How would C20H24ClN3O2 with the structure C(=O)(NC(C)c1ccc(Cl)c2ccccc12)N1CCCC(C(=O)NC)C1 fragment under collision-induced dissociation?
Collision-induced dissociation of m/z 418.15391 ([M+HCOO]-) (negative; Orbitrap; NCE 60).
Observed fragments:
{(44.99777 1.00) (72.04506 0.30)(C3H6NO-) (112.07638 0.02)(C6H10NO-) (141.10294 0.57)(C7H13N2O-)}
